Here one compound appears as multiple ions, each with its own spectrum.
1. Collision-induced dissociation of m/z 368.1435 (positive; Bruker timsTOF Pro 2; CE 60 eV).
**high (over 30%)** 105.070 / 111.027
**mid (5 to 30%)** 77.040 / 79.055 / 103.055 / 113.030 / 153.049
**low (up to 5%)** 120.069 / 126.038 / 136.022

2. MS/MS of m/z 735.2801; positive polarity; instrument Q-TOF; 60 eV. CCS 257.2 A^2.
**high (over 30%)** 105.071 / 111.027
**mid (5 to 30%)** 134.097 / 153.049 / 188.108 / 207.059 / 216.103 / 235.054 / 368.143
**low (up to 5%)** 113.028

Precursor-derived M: 367.1362 from 368.1435 as [M+H]+, 367.1364 from 735.2801 as [2M+H]+.
{"formula": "C20H21N3O2S", "fragments": "from the [M+H]+ precursor, 111.027 C6H7S+, 105.070 C8H9+, 103.055 C8H7+, 79.055 C6H7+, 77.040 C6H5+", "name": "4-{3-[(5-methylthiophen-2-yl)methyl]-1,2,4-oxadiazol-5-yl}-1-(2-phenylethyl)pyrrolidin-2-one", "smiles": "Cc1ccc(Cc2noc(C3CC(=O)N(CCc4ccccc4)C3)n2)s1"}
